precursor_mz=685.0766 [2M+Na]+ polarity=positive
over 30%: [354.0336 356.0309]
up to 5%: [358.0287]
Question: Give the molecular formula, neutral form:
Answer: C17H14ClNO2S
Question: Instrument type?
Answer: Bruker timsTOF Pro 2
Question: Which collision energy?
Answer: 20 eV
Question: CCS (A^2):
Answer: 242.9
